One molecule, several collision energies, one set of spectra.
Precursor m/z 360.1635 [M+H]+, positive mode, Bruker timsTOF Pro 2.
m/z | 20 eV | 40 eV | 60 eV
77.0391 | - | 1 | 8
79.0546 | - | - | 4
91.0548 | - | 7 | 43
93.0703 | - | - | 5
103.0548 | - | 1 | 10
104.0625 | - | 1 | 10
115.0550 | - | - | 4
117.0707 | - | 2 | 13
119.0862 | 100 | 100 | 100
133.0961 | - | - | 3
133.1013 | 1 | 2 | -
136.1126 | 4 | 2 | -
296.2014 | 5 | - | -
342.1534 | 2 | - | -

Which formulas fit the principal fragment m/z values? 119.0862 C9H11+, 117.0707 C9H9+, 104.0625 C8H8+, 103.0548 C8H7+, 91.0548 C7H7+. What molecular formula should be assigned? C20H25NO3S. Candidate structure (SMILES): Cc1ccc(C)c(CS(=O)(=O)CC(=O)Nc2cccc(C(C)C)c2)c1.
